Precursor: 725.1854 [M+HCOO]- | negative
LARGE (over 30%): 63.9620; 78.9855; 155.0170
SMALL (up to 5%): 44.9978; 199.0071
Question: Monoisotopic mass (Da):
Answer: 680.1862
Question: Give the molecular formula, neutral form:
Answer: C34H36N2O9S2
Question: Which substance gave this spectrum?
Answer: PTP1B-IN-2
Question: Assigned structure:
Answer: COC(=O)CN(c1ccc(CN(c2ccc(OCc3ccc(C)cc3)c(C(=O)OC)c2)S(=O)(=O)Cc2ccccc2)cc1)S(C)(=O)=O
Question: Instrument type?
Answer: Orbitrap ID-X
Question: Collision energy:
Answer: 20% (normalized)
